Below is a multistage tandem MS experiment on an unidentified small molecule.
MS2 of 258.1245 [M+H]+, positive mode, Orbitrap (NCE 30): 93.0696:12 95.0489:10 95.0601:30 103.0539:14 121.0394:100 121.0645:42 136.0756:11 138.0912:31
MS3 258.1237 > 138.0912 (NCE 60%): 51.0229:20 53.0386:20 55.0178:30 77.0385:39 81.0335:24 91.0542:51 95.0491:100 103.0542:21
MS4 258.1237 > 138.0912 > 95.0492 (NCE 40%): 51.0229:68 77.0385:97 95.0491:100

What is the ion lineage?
C14H16N3O2+ -(C6H4N2O)-> C8H12NO+ -(C2H5N)-> C6H7O+
{"formula": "C14H15N3O2", "smiles": "O=C(Nc1ccncc1)N1CCCC1c1ccco1", "name": "2-(furan-2-yl)-N-(pyridin-4-yl)pyrrolidine-1-carboxamide"}
